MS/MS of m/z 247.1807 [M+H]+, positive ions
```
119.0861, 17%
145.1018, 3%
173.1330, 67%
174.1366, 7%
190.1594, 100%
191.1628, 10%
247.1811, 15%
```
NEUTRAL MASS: 246.1732
CANDIDATE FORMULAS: C15H22N2O (+0.9 ppm), C12H23FN2O2 (-3.8 ppm), C13H27O2P (-5.9 ppm), C14H27ClO (-6.6 ppm), C8H19FN8 (+7.1 ppm)
FORMULA: C15H22N2O
FRAGMENTS: 190.1594 C13H20N+, 173.1330 C13H17+, 119.0861 C9H11+
SMILES: Cc1cccc(C2CCCCN2C(=O)CN)c1C
NAME: 2-amino-1-[2-(2,3-dimethylphenyl)piperidin-1-yl]ethan-1-one
INSTRUMENT: Bruker timsTOF Pro 2
COLLISION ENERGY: 20 eV
CCS: 158.3
